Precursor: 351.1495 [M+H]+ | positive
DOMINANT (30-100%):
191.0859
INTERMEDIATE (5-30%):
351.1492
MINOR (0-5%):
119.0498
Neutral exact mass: 350.1413. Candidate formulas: C11H17F3N8O2 (-1.2 ppm), C21H19FN2O2 (-2.4 ppm), C16H22N4O3S (+2.7 ppm), C13H26ClF3N2OS (+4.5 ppm), C16H19FN4O4 (+9.1 ppm); 70 CHNOPSFCl formulas within 10 ppm. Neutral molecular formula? C16H22N4O3S. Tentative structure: C1(C)CN(Cc2noc(-c3ccccc3C)n2)CCN1S(C)(=O)=O. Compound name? (2S)-1-methanesulfonyl-2-methyl-4-{[5-(2-methylphenyl)-1,2,4-oxadiazol-3-yl]methyl}piperazine. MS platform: Bruker timsTOF Pro 2. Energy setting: 20 eV. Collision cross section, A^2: 182.8.
